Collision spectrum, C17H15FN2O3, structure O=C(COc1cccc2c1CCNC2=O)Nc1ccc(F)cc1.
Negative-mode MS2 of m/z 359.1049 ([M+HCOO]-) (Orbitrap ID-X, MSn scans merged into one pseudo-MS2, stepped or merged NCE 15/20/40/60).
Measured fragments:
41.998	122	CNO-
111.025	68
119.050	38	C8H7O-
147.033	260	C8H5NO2-
162.056	999	C9H8NO2-
202.051	39	C11H8NO3-
255.094	380	C15H12FN2O-
313.099	412	C17H14FN2O3-
